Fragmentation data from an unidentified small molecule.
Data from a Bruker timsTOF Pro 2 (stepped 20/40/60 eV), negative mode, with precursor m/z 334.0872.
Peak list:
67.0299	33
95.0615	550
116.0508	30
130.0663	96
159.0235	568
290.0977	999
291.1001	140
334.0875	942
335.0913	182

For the [M-H]- case the neutral comes to 334.0872 + 1.0073 = 335.0945 Da.
Elemental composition C15H17N3O4S (+1.5 ppm, RDBE 9), picked from 75 formulas within 10 ppm.
Key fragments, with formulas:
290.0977 C14H16N3O2S-, loss of carbon dioxide (CO2)
159.0235 C5H7N2O2S-, loss of C10H9NO2
130.0663 C9H8N-, loss of C6H8N2O4S
95.0615 C5H7N2-, loss of C10H9NO4S
67.0299 C3H3N2-, loss of C12H13NO4S
The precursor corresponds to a C15H17N3O4S species with structure c1(S(=O)(=O)N2CC(CC(=O)O)c3ccccc32)cnn(CC)c1.
